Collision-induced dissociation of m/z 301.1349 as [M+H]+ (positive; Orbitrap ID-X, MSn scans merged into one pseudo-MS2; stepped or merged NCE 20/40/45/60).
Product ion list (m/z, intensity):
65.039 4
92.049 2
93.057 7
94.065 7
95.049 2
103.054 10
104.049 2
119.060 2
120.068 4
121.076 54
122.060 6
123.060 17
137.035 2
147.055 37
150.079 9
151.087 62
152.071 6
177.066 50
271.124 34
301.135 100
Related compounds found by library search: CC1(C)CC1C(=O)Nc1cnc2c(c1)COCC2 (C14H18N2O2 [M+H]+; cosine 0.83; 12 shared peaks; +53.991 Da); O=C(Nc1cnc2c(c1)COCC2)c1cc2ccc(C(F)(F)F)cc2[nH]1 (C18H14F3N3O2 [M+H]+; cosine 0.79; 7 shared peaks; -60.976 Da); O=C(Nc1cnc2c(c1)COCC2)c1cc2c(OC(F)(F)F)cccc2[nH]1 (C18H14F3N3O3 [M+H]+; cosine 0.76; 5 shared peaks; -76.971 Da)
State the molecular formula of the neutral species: C17H17FN2O2
Which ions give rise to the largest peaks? 271.124 C16H16FN2O+; 177.066 C9H9N2O2+; 151.087 C8H11N2O+; 150.079 C8H10N2O+; 147.055 C8H7N2O+; 123.060 C8H8F+; 121.076 C7H9N2+; 103.054 C8H7+
Which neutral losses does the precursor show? CH2O (formaldehyde) to 271.124
Suggested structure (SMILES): CC(C(=O)Nc1cnc2c(c1)COCC2)c1cccc(F)c1
